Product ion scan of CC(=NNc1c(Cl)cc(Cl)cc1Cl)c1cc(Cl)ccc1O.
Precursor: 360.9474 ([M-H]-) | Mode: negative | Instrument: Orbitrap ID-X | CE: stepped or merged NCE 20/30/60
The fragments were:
large, above 30% of base peak | 151.9905 193.9330 324.9695
medium, 5-30% | 288.9926 360.9457
